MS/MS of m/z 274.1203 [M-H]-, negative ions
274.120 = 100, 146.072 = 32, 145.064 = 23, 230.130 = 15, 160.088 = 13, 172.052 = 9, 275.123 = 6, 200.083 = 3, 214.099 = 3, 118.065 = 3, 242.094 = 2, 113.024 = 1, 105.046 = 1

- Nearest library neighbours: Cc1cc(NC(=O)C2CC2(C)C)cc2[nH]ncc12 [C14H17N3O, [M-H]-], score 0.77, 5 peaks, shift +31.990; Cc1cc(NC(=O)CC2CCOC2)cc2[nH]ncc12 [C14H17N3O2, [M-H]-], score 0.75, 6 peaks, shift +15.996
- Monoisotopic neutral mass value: 275.1270
- Formula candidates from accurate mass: C14H17N3O3 (+2.1 ppm), C12H19F2N3S (+2.9 ppm), C9H18ClN7O (+5.2 ppm), C14H17F4N (-7.8 ppm); 16 CHNOPSFCl formulas within 10 ppm
- State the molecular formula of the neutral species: C14H17N3O3
- Compound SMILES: COC(=O)CCCC(=O)Nc1cc(C)c2cn[nH]c2c1
- Instrument: Bruker timsTOF Pro 2
- CE: stepped 20/40/60 eV
- CCS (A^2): 164.0
